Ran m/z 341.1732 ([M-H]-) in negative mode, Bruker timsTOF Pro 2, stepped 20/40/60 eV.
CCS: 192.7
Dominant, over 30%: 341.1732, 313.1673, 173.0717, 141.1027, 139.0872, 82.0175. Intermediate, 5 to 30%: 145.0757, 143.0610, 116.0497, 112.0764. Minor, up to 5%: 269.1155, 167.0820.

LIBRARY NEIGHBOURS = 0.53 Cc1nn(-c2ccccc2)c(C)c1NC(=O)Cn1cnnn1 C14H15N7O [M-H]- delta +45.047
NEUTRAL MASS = 342.1804
CANDIDATE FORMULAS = C17H22N6O2 (+0.2 ppm), C14H23FN6O3 (-3.2 ppm), C16H26N2O6 (+4.1 ppm); 42 CHNOPSFCl formulas within 10 ppm
FORMULA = C17H22N6O2
FRAGMENTS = 313.1673 C17H21N4O2-, 141.1027 C7H13N2O-, 139.0872 C7H11N2O-
NAME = N-(1-benzyl-1H-1,2,3-triazol-4-yl)-3-oxo-2-(propan-2-yl)piperazine-1-carboxamide
SMILES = CC(C)C1C(=O)NCCN1C(=O)Nc1cn(Cc2ccccc2)nn1
